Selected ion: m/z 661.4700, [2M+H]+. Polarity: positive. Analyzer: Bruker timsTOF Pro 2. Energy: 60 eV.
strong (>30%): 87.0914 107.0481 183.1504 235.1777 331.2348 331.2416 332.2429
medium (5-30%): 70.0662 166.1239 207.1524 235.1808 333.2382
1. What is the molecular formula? C20H30N2O2
2. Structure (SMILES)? CC(CCc1ccc(O)cc1)NC1CCN(C(=O)C2CCCC2)C1
